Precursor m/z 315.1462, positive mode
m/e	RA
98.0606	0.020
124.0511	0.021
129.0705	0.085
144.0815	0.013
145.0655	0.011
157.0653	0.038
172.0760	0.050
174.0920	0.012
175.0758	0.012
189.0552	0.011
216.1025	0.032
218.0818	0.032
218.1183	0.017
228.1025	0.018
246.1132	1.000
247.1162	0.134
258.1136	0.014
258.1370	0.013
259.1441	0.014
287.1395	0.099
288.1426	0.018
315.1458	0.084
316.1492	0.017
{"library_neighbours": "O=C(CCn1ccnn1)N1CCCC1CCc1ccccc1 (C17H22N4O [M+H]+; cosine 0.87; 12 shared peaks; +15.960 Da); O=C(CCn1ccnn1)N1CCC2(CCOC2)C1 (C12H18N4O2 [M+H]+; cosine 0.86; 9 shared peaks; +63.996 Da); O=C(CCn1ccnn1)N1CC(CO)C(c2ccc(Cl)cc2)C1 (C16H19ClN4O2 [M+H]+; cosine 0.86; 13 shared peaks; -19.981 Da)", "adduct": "[M+H]+", "formula": "C16H18N4O3", "precursor_ion": "C16H19N4O3+", "fragments": "246.1132 C14H16NO3+, 218.0818 C12H12NO3+, 216.1025 C13H14NO2+, 172.0760 C11H10NO+, 157.0653 C11H9O+, 129.0705 C10H9+", "groups": "carboxylic acid; amide; benzene ring; pyrrolidine", "smiles": "O=C(O)C1CN(C(=O)CCn2ccnn2)CC1c1ccccc1", "name": "rac-(3R,4S)-4-phenyl-1-[3-(1H-1,2,3-triazol-1-yl)propanoyl]pyrrolidine-3-carboxylic acid", "instrument": "Bruker timsTOF Pro 2", "collision_energy": "20 eV", "ccs": "176.6"}
